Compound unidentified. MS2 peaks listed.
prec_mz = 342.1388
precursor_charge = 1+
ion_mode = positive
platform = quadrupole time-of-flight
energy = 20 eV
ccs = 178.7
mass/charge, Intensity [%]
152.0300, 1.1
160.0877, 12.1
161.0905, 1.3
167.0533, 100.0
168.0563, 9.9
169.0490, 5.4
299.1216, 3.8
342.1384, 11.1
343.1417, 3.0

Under [M+H]+, neutral M equals 342.1388 - 1.0073 = 341.1315 Da.
Formula: C17H19N5OS, +1.4 ppm, RDBE 11 (one of 55 candidates at 10 ppm).
Working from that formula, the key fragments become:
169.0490 C9H5N4+, loss of C8H15NOS
167.0533 C9H11OS+, loss of C8H9N5
Rough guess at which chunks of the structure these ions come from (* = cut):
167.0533 *Cc1ccc(SC)c(OC)c1
The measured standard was N-{[3-methoxy-4-(methylsulfanyl)phenyl]methyl}-3-(5-methyl-1H-1,2,3,4-tetrazol-1-yl)aniline (C17H19N5OS), SMILES COc1cc(CNc2cccc(-n3nnnc3C)c2)ccc1SC.
